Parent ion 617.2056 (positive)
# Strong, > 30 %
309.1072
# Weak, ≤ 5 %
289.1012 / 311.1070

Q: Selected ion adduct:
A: [2M+H]+
Q: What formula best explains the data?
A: C15H17FN2O2S
Q: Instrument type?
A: Bruker timsTOF Pro 2
Q: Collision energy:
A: 20 eV
Q: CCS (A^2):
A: 238.4
